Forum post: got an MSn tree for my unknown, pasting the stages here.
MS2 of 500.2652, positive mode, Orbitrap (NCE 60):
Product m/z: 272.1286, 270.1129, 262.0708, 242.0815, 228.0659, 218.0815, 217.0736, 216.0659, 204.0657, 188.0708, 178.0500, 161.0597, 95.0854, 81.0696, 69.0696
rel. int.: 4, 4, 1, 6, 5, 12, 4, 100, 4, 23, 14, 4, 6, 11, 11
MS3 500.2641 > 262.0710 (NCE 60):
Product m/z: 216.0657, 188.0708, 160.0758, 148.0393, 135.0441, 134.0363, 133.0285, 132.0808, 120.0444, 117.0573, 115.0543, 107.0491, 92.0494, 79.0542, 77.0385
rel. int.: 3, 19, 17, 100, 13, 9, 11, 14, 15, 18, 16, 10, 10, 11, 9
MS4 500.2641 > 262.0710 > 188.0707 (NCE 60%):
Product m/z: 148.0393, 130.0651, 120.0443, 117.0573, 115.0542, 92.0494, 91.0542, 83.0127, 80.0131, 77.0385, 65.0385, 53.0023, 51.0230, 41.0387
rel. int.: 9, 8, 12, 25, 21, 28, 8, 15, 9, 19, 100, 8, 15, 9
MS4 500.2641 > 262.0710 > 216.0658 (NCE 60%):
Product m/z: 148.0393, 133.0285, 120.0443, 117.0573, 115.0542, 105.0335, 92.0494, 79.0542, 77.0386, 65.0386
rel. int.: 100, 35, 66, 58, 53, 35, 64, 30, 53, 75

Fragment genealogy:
C28H38NO7+ -(C15H26O2)-> C13H12NO5+ -(C2H2O3)-> C11H10NO2+
C28H38NO7+ -(C15H26O2)-> C13H12NO5+ -(CH2O2)-> C12H10NO3+
{"adduct": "[M+H]+", "formula": "C28H37NO7", "smiles": "CC(C)=CCCC(C)=CCCC(C)=CCc1c(O)cc2c(c1O)CN(C(CCC(=O)O)C(=O)O)C2=O"}
